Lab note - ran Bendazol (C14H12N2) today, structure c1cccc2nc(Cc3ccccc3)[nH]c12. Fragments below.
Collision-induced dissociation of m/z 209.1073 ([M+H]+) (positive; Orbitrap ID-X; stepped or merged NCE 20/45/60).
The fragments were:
65.0383 35
91.0539 429 C7H7+
104.0492 98
131.0601 515 C8H7N2+
209.1073 999 C14H13N2+
